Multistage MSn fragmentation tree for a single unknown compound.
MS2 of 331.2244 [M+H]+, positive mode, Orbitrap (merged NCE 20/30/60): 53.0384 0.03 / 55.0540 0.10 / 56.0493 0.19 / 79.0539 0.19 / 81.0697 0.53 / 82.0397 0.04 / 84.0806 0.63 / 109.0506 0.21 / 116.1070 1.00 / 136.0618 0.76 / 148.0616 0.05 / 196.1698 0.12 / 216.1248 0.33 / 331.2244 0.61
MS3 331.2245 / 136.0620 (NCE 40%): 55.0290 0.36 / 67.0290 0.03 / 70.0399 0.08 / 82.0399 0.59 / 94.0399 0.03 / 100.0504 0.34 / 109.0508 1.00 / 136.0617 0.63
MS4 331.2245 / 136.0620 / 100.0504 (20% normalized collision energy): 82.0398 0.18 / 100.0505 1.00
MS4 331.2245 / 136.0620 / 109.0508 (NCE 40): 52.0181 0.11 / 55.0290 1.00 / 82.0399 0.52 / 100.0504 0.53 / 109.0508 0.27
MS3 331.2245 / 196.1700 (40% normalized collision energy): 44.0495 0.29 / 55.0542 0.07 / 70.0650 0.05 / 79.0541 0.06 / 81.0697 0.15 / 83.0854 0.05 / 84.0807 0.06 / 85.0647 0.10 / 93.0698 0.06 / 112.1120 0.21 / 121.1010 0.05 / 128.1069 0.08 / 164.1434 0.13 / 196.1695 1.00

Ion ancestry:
C17H27N6O+, minus C12H21NO gives C5H6N5+, minus CHN gives C4H5N4+
C17H27N6O+, minus C5H5N5 gives C12H22NO+
formula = C17H26N6O
smiles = COC1CCN(C2(CNc3cncc4ncnn34)CCCC2)CC1
